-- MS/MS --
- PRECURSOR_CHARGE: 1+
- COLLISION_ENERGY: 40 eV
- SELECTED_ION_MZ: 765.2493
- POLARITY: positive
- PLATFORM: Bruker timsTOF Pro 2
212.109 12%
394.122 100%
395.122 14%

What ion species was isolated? [2M+Na]+. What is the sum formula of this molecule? C19H21N3O3S. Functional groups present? methoxy, urea, benzene ring, thiazole. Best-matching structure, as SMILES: COc1ccc2c(c1)C1(CC1)CN(C(=O)Nc1nc3c(s1)COCC3)C2.
